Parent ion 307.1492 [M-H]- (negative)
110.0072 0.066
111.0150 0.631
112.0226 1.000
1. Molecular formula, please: C16H24N2O2S
2. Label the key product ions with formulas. 112.0226 C5H6NS-; 111.0150 C5H5NS-; 110.0072 C5H4NS-
3. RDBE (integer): 6
4. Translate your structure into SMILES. C1CCC2(C1)C(NC(=O)Nc1cscc1C)CC2OCC
5. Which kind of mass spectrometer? Bruker timsTOF Pro 2
6. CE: 60 eV
7. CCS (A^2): 180.9
